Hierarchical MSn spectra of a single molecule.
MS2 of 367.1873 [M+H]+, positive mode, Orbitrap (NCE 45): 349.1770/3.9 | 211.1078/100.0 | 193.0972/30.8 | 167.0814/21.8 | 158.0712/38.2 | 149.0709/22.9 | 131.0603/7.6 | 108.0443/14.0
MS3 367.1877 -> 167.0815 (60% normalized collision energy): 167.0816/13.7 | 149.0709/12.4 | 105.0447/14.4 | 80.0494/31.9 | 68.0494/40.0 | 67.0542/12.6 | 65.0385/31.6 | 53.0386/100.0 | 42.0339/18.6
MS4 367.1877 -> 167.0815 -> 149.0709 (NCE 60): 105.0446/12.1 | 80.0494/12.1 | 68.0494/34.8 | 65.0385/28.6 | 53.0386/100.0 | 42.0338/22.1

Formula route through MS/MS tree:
C19H23N6O2+ -(C11H12N4)-> C8H11N2O2+ -(H2O)-> C8H9N2O+
- Predicted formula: C19H22N6O2
- Output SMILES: CC1Cc2c(C(=O)NCc3cccnc3-n3ccnc3)nn(C)c2C(C)O1
